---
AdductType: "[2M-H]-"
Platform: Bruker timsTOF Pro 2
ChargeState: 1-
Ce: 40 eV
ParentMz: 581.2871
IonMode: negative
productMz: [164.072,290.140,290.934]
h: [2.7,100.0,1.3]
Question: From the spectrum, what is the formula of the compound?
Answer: C16H21NO4
Question: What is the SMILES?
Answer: O=C(O)CCc1cccc(NC(=O)CC2CCCCO2)c1
Question: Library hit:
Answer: 3-{3-[2-(oxan-2-yl)acetamido]phenyl}propanoic acid
